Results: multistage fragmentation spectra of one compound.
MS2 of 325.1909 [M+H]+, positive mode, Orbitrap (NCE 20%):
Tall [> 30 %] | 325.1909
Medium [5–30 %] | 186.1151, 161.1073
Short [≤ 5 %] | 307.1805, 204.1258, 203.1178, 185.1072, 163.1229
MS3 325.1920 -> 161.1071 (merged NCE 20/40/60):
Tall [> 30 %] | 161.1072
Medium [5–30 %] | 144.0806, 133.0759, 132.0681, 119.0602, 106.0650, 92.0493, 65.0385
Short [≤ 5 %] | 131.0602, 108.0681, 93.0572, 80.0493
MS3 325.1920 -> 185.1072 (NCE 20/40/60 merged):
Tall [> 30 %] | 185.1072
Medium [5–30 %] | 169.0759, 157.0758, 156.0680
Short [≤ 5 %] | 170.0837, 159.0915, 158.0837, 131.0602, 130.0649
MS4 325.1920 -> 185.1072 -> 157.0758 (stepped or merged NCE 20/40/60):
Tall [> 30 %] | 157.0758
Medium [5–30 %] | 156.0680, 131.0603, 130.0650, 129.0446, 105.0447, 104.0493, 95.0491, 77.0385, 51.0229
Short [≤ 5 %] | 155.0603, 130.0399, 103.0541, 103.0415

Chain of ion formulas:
C20H25N2O2+ -(C10H12O2)-> C10H13N2+
C20H25N2O2+ -(C8H12O2)-> C12H13N2+ -(C2H4)-> C10H9N2+
{"formula": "C20H24N2O2", "smiles": "Cc1cccc(OCC(=O)Nc2ccccc2N2CCCC2)c1C"}
